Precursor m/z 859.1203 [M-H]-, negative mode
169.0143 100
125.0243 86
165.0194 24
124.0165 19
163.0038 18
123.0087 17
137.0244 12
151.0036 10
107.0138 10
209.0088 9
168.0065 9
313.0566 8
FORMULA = C37H32O24
FRAGMENTS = 169.0143 C7H5O5-; 165.0194 C8H5O4-; 163.0038 C8H3O4-; 125.0243 C6H5O3-; 124.0165 C6H4O3-
RDBE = 22
SMILES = COC(=O)Cc1c(C(=O)OC2C(OC(=O)c3cc(O)c(O)c(O)c3)OC(COC(=O)c3cc(O)c(O)c(O)c3)C(O)C2OC(=O)c2cc(O)c(O)c(O)c2)cc(O)c(O)c1O
INSTRUMENT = Orbitrap ID-X
COLLISION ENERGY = merged NCE 20/60
